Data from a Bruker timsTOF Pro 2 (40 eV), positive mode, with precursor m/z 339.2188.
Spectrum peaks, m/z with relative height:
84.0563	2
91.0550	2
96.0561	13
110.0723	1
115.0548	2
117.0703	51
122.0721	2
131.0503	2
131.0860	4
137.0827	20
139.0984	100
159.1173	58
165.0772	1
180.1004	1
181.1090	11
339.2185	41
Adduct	[M+H]+
Formula	C20H26N4O
Smiles	Cc1nnc2n1CCN(C(=O)CC1CCC(C)(C)c3ccccc31)C2
